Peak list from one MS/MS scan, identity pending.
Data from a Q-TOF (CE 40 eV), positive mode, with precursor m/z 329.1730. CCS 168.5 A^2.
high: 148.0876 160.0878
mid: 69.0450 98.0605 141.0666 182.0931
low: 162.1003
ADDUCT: [M+H]+
FORMULA: C16H20N6O2
SMILES: Cc1cc(C)n2c(CN3CCOCC3c3nc(C)no3)cnc2n1
